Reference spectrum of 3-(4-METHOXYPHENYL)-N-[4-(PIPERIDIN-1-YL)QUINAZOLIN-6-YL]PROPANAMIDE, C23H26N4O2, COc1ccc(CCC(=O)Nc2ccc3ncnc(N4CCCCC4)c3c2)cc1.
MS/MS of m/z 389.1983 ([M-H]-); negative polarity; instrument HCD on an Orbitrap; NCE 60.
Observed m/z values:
(41.9981, 10) [CNO-]
(119.0499, 100) [C8H7O-]
(145.0294, 4) [C9H5O2-]
(158.0595, 21) [C8H6N4-]
(159.0675, 6) [C8H7N4-]
(171.0678, 2) [C9H7N4-]
(183.0675, 6) [C10H7N4-]
(227.1301, 65) [C13H15N4-]
(267.1253, 26) [C15H15N4O-]
(330.1621, 6) [C21H20N3O-]
(389.2002, 5) [C23H25N4O2-]
